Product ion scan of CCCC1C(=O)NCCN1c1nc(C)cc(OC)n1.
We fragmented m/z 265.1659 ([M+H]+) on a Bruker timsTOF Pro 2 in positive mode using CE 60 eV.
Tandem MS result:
pk 82.066 0.45 (C5H8N+)
pk 83.025 0.44 (C3H3N2O+)
pk 83.061 0.99 (C4H7N2+)
pk 84.045 0.32 (C4H6NO+)
pk 93.046 0.37 (C5H5N2+)
pk 100.088 0.33
pk 107.061 0.28 (C6H7N2+)
pk 109.077 0.59 (C6H9N2+)
pk 110.061 0.44 (C6H8NO+)
pk 112.051 0.22
pk 122.072 0.56 (C6H8N3+)
pk 123.056 0.82 (C6H7N2O+)
pk 123.079 1.00
pk 150.067 0.93 (C7H8N3O+)
pk 151.074 0.59
pk 166.098 0.87 (C8H12N3O+)
